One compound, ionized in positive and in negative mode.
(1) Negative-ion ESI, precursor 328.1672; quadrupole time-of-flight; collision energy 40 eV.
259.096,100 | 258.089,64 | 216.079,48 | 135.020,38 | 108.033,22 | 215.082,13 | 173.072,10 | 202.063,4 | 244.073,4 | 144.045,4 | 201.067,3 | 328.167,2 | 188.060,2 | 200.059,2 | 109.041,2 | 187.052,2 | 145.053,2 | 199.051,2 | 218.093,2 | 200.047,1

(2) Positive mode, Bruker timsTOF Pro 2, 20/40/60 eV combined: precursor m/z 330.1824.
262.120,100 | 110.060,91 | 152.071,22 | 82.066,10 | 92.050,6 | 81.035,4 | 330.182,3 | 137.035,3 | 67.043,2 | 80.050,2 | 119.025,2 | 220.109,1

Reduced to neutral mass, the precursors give 329.1745 from 328.1672 as [M-H]-; 329.1751 from 330.1824 as [M+H]+.
Formula	C18H23N3O3
Fragments	from the [M+H]+ precursor, 262.120 C13H16N3O3+; 152.071 C8H10NO2+; 110.060 C6H8NO+; 92.050 C6H6N+; 82.066 C5H8N+
Smiles	CC(=O)N1CC2CC2(C(=O)Nc2ccc(OC3CCCC3)nc2)C1
